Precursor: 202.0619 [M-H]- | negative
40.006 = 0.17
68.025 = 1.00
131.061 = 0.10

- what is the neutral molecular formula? C10H9N3O2
- Groups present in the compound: carboxylic acid, benzene ring
- Report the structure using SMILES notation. O=C(O)c1ccccc1Cn1cncn1
- MS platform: Orbitrap ID-X
- Which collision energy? 60% (normalized)
